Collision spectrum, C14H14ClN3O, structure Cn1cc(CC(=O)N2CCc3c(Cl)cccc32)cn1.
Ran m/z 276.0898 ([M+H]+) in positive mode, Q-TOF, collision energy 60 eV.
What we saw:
strong (>30%): 95.0610 [C5H7N2+] 118.0655 [C8H8N+] 119.0730 [C8H9N+]
medium (5-30%): 91.0548 [C7H7+] 117.0581 [C8H7N+] 68.0503 [C4H6N+] 130.0661 [C9H8N+]
weak (<5%): 152.0263 [C8H7ClN+] 162.0110 [C9H5ClN+] 127.0414 [C9H5N+] 154.0427 [C8H9ClN+]
CCS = 171.0
